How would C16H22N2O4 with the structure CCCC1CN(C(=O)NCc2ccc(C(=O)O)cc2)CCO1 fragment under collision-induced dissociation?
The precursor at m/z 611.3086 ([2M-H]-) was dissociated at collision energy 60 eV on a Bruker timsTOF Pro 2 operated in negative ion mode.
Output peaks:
+++ [30-100%]: m/z 261.1608 [C15H21N2O2-] 171.1139 [C8H15N2O2-]
++ [5-30%]: m/z 128.1080 [C7H14NO-] 132.0473 [C8H6NO-] 305.1487 [C16H21N2O4-] 104.0509 [C7H6N-]
CCS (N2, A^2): 253.2
